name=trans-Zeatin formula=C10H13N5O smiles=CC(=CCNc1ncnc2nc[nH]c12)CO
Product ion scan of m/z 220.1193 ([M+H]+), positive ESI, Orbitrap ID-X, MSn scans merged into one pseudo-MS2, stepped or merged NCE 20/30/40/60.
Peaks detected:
-----
43.018	18
92.024	14
119.035	28
136.062	100
148.062	12
185.082	17
202.109	16
220.119	27
-----
